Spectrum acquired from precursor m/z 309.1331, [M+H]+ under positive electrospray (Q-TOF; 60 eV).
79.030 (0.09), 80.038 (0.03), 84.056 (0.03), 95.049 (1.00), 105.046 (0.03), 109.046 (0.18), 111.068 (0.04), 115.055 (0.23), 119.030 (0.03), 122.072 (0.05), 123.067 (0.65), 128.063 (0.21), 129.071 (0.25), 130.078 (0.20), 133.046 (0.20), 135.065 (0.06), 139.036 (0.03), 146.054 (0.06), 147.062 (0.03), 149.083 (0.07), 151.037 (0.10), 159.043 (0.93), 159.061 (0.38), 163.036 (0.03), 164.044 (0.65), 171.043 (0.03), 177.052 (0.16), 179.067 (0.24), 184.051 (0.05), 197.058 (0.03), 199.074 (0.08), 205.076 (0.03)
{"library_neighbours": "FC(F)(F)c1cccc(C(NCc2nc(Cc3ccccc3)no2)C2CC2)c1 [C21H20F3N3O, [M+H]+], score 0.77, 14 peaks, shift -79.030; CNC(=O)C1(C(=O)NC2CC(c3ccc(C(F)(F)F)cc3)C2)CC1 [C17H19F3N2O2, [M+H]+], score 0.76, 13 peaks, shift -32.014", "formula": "C15H15F3N4", "rdbe": "9", "name": "6-{2-[2-(trifluoromethyl)phenyl]pyrrolidin-1-yl}pyrimidin-4-amine", "smiles": "c1nc(N)cc(N2CCCC2c2ccccc2C(F)(F)F)n1"}
